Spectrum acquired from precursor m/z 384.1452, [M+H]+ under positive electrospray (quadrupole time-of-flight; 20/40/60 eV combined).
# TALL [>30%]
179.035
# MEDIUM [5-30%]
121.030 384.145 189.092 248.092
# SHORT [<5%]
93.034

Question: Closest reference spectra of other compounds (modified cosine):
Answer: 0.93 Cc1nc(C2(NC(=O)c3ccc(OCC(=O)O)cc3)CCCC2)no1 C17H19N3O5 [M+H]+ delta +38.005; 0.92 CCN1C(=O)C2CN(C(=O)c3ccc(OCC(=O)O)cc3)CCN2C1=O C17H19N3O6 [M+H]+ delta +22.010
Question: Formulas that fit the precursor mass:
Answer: C21H21NO6 (+2.7 ppm), C10H25F3N5O3PS (+3.0 ppm), C9H21F4N7O3S (+4.3 ppm); 102 CHNOPSFCl formulas within 10 ppm
Question: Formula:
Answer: C21H21NO6
Question: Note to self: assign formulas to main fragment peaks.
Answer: 248.092 C13H14NO4+, 189.092 C12H13O2+, 179.035 C9H7O4+, 121.030 C7H5O2+
Question: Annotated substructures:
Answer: carboxylic acid, amide, benzene ring, pyrrolidine
Question: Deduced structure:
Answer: O=C(O)COc1ccc(C(=O)N2CCCC2c2cccc3c2OCCO3)cc1
